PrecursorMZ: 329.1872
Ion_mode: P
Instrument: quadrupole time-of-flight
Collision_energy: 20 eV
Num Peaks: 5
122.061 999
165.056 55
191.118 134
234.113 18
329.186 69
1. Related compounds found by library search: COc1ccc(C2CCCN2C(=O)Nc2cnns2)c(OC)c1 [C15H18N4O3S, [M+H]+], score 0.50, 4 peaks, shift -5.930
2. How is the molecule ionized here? [M+H]+
3. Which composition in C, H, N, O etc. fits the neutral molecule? C19H24N2O3
4. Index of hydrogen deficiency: 9
5. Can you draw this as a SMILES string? COc1ccc(C2CCCN2C(=O)c2ccc(C)n2C)cc1OC
6. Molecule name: 2-[2-(3,4-dimethoxyphenyl)pyrrolidine-1-carbonyl]-1,5-dimethyl-1H-pyrrole
